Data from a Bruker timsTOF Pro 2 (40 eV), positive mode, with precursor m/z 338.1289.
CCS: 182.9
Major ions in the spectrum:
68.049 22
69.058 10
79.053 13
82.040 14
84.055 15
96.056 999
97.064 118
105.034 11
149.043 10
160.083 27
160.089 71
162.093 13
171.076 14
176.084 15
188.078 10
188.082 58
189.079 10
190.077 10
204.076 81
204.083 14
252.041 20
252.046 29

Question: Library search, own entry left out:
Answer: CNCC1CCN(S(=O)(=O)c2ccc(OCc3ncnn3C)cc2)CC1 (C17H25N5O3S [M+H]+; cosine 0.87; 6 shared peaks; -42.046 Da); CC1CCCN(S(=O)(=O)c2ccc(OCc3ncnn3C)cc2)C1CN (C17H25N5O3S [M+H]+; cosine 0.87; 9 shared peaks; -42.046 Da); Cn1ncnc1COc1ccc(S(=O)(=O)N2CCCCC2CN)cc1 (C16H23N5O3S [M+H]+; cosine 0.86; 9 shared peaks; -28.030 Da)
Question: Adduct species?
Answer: [M+H]+
Question: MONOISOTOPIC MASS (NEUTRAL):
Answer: 337.1209
Question: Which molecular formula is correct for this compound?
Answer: C14H19N5O3S
Question: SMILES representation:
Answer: Cn1ncnc1COc1ccc(S(=O)(=O)N2CCC(N)C2)cc1
